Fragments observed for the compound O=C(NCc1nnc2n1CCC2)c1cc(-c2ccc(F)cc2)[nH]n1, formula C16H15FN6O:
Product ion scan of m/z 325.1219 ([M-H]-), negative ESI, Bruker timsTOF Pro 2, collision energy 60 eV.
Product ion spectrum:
65.0172   75; 100.0189   149; 100.0209   38; 120.0280   70; 133.0460   181; 141.0456   54 C9H5N2-; 161.0516   999 C9H6FN2-; 183.0102   54; 197.0262   58
Ion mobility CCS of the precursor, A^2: 181.5
